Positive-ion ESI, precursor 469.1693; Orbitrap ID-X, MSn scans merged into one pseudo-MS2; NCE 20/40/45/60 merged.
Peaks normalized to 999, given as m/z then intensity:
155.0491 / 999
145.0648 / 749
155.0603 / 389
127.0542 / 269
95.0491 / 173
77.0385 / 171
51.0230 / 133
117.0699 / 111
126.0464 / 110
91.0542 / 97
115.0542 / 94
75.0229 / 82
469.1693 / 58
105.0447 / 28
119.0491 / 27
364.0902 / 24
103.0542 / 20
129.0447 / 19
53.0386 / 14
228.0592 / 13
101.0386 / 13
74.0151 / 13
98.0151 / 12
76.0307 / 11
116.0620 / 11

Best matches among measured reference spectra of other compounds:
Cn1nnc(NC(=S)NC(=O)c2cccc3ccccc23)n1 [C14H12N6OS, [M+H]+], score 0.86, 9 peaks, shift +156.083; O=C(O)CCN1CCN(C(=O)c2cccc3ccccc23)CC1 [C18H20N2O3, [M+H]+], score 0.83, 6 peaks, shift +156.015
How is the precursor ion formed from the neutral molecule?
[M+H]+
Neutral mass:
468.1620
Molecular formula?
C27H24N4O2S
What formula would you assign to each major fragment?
155.0491 C11H7O+, 127.0542 C10H7+, 126.0464 C10H6+, 77.0385 C6H5+, 51.0230 C4H3+
Substructure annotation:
amide, alcohol, tertiary amine, benzene ring, pyrrolidine, imidazole, thiazole
SMILES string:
O=C(Nc1ccccc1-c1cn2c(CN3CCC(O)C3)csc2n1)c1ccc2ccccc2c1
